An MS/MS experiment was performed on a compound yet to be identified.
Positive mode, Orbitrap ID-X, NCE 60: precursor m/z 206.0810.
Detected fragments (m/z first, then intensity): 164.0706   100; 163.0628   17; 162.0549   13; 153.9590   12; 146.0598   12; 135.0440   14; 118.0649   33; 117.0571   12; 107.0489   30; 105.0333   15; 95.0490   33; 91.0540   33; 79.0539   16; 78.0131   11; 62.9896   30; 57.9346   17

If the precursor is [M+H]+, then M = 206.0810 - 1.0073 = 205.0737 Da.
How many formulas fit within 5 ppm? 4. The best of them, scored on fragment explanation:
C11H11NO3 -0.8 ppm, 82%
C6H12ClN5O +3.3 ppm, 48%
C5H12N5O2P +4.2 ppm, 67%
Most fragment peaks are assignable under C11H11NO3, so it is kept (-0.8 ppm, RDBE 7).
Major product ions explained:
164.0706 C9H10NO2+, loss of C2H2O
163.0628 C9H9NO2+, loss of C2H3O
135.0440 C8H7O2+, loss of C3H5NO
118.0649 C8H8N+, loss of C3H4O3
107.0489 C7H7O+, loss of C4H5NO2
105.0333 C7H5O+, loss of C4H7NO2; benzoyl
95.0490 C6H7O+, loss of C5H5NO2
91.0540 C7H7+, loss of C4H5NO3; benzyl/tropylium
79.0539 C6H7+, loss of C5H5NO3
Suggested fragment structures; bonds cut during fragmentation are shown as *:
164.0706 *Cc1ccc(C(=O)O)cc1N(*)C
163.0628 *Cc1ccc(C(=O)O)cc1N(*)C
135.0440 *Cc1ccc(C(=O)O)cc1*
Final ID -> CN1C(=O)CCc2ccc(C(=O)O)cc21 | C11H11NO3
